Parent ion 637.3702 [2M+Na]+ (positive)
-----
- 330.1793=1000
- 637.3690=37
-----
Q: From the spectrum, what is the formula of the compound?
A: C16H25N3O3
Q: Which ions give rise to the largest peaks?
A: 330.1793 C16H25N3NaO3+
Q: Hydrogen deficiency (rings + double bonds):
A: 6
Q: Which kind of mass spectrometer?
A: Bruker timsTOF Pro 2
Q: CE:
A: stepped 20/40/60 eV
Q: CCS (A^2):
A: 261.9
